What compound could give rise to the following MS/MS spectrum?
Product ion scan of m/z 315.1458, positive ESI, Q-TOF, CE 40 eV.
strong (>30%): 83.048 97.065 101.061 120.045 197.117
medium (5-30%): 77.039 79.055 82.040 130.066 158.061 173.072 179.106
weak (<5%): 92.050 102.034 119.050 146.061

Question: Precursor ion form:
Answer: [M+H]+
Question: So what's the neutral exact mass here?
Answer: 314.1379
Question: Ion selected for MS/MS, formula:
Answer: C16H19N4O3+
Question: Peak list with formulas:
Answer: 120.045 C7H6NO+, 101.061 C5H9O2+, 97.065 C6H9O+, 83.048 C5H7O+, 79.055 C6H7+
Question: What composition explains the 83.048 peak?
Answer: C5H7O+
Question: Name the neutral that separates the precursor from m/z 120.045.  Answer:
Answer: C9H13N3O2
Question: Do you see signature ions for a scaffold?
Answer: 77.039 = phenyl
Question: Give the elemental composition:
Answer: C16H18N4O3
Question: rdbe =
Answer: 10
Question: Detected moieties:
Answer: alcohol; nitrile; benzene ring
Question: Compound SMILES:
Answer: N#Cc1ccccc1OCc1cn(CC2(O)CCCOC2)nn1
